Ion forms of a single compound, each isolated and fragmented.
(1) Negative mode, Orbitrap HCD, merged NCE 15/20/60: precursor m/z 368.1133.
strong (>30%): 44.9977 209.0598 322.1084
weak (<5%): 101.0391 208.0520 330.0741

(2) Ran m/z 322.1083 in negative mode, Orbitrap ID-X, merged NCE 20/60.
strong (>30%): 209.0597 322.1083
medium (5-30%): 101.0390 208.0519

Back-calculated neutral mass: 323.1151 from 368.1133 as [M+HCOO]-, 323.1156 from 322.1083 as [M-H]-.
1. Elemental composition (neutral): C19H17NO4
2. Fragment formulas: from the [M-H]- precursor, 209.0597 C14H9O2-; 208.0519 C14H8O2-
3. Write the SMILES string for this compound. C1COCCN1C(=O)c1c(-c2ccccc2)oc2ccc(O)cc12
